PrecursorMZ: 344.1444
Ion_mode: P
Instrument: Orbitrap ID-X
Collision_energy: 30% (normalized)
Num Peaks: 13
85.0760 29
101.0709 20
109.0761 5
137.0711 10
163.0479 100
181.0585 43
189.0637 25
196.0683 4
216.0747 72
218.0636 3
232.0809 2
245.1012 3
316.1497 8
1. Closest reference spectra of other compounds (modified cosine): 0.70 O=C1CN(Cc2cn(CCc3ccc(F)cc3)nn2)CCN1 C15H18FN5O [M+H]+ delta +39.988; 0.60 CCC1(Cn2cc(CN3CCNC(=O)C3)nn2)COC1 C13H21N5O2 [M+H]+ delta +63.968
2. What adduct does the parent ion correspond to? [M+H]+
3. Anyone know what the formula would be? C13H16F3N7O
4. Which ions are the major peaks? 163.0479 C6H6F3N2+, 101.0709 C4H9N2O+, 85.0760 C4H9N2+
5. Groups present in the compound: lactam; tertiary amine; piperazine; pyrazole; trifluoromethyl
6. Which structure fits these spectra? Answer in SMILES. Cn1nc(Cn2cc(CN3CCNC(=O)C3)nn2)cc1C(F)(F)F
